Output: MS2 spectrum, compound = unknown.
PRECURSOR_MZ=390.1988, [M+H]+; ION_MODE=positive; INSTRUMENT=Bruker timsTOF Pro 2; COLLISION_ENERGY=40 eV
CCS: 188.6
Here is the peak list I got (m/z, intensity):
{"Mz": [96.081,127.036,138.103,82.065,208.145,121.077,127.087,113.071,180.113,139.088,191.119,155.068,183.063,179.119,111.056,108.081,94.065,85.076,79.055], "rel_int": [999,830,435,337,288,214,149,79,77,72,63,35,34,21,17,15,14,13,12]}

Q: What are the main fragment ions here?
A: 138.103 C7H12N3+; 127.036 C7H5F2+; 96.081 C6H10N+
Q: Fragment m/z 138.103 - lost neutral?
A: C14H14F2O2
Q: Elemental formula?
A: C21H25F2N3O2
Q: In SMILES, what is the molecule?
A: CC(C)c1nnc(C23CCC2CCN3C(=O)CCCc2c(F)cccc2F)o1
